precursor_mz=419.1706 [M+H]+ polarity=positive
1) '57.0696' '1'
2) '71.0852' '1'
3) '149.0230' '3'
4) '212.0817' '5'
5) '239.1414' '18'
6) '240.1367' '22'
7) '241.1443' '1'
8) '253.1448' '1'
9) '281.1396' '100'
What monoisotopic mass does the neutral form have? 418.1641
Candidate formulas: C15H23F5N4O4 (-1.5 ppm), C23H22N4O4 (-1.9 ppm), C14H21F3N10S (+2.3 ppm); 82 CHNOPSFCl formulas within 5 ppm
Formula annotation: C23H22N4O4
Can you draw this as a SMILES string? O=C(COc1ccc2c(c1)OCO2)Nc1ccc(-c2ccc(N3CCCC3)nn2)cc1
Instrument: Orbitrap ID-X
Collision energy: 60% (normalized)
